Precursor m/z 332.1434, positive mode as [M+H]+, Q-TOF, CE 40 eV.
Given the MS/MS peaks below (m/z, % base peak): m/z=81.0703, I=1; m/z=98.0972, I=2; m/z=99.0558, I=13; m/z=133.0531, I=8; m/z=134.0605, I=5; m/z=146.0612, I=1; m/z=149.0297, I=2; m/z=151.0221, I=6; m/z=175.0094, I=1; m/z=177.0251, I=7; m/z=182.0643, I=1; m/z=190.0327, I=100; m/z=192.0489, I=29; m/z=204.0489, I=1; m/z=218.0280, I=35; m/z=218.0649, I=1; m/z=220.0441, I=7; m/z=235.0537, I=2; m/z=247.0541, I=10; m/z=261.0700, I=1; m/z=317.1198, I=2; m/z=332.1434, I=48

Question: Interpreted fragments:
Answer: 247.0541 C12H11N2O2S+; 220.0441 C11H10NO2S+; 218.0280 C11H8NO2S+; 192.0489 C10H10NOS+; 190.0327 C10H8NOS+; 177.0251 C9H7NOS+; 99.0558 C4H7N2O+
Question: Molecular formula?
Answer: C17H21N3O2S
Question: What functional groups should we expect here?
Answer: amide; methoxy; primary amine; benzene ring; piperidine; thiazole
Question: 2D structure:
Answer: COc1ccc(-c2ncc(C(=O)N3CCC(N)CC3C)s2)cc1
